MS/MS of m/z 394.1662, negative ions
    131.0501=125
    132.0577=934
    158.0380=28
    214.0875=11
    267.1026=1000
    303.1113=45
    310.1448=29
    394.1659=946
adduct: [M-H]-
candidate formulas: C23H25NO5 (+0.5 ppm), C15H26F5NO5 (+0.9 ppm), C15H29F4NO4S (-4.7 ppm), C18H31ClFNO3S (+9.5 ppm); 91 CHNOPSFCl formulas within 10 ppm
formula: C23H25NO5
smiles: O=C(O)CC1CN(C(=O)C2CC2c2ccc(OCc3ccccc3)cc2)CCO1
instrument: Bruker timsTOF Pro 2
collision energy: 20/40/60 eV combined
ccs: 220.3
